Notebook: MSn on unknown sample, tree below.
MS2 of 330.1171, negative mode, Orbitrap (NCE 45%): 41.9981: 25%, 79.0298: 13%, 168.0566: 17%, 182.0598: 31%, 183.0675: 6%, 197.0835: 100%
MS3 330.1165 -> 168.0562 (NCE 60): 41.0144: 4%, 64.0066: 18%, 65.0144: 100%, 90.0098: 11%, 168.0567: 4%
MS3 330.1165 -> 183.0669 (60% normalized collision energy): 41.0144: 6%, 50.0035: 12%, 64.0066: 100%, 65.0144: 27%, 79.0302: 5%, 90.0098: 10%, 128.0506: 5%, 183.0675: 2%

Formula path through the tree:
C16H14F2N5O- -(C6H8F2N2O)-> C10H6N3-
C16H14F2N5O- -(C6H7F2NO)-> C10H7N4-
Note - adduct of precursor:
[M-H]-
Suggest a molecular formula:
C16H15F2N5O
Tentative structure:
Cn1nc(-c2ccccc2)c2c(NC(=O)C3CC3C(F)F)[nH]nc21
